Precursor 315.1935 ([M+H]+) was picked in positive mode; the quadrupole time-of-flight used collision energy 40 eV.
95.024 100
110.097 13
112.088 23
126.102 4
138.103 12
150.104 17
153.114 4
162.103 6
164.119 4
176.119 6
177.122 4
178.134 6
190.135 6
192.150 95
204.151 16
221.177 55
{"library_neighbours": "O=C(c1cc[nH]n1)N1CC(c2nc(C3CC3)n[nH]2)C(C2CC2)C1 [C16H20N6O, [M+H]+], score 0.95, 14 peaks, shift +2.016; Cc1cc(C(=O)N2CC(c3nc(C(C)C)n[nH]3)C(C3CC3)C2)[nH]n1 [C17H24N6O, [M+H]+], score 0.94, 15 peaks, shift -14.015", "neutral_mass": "314.1855", "candidate_formulas": "C15H26F4O2 (-2.1 ppm), C16H22N6O (+2.3 ppm), C12H27FN2O6 (+2.9 ppm), C11H22F4N6 (+6.4 ppm), C15H26N2O5 (+6.5 ppm); 24 CHNOPSFCl formulas within 10 ppm", "formula": "C16H22N6O", "fragments": "221.177 C12H21N4+; 192.150 C11H18N3+; 95.024 C4H3N2O+", "smiles": "CC(C)c1n[nH]c(C2CN(C(=O)c3cc[nH]n3)CC2C2CC2)n1"}
